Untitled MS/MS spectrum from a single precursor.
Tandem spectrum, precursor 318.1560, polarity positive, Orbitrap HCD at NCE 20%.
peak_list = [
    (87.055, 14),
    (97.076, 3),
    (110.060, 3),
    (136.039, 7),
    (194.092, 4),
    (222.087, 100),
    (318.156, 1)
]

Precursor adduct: [M+H]+. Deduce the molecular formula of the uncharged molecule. C15H19N5O3. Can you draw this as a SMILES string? Cc1cc(C)n(C(CNC(=O)N2CCNC2=O)c2ccco2)n1.
